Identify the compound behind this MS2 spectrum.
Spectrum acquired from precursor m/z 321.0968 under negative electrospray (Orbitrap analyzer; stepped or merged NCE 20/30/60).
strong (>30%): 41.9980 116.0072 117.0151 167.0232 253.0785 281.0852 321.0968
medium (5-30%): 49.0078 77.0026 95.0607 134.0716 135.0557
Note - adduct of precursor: [M-H]-
Which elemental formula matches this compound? C12H14F4N4O2
Connectivity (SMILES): n1c(C)cc(C)n1CC(=O)N1N=C(C(F)F)CC1(O)C(F)F
